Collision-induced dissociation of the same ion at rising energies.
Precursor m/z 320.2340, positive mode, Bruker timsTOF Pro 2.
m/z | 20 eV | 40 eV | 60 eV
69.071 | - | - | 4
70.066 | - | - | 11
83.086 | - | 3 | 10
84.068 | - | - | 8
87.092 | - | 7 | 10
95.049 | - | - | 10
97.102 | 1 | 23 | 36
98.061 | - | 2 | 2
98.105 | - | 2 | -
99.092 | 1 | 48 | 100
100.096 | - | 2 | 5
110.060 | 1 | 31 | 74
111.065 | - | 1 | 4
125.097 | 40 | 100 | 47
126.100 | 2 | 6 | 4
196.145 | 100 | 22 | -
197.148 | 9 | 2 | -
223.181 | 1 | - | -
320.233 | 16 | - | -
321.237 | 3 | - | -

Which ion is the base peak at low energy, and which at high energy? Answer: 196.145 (C10H18N3O+) and 99.092 (C5H11N2+), respectively.
Adduct	[M+H]+
Fragments	196.145 C10H18N3O+, 125.097 C8H13O+, 110.060 C6H8NO+, 99.092 C5H11N2+, 97.102 C7H13+, 87.092 C4H11N2+, 83.086 C6H11+, 70.066 C4H8N+
Formula	C18H29N3O2
Smiles	Cc1nc(CN2CCN(C(=O)C3C(C)(C)C3(C)C)CC2)oc1C
Name	1-[(4,5-dimethyl-1,3-oxazol-2-yl)methyl]-4-(2,2,3,3-tetramethylcyclopropanecarbonyl)piperazine
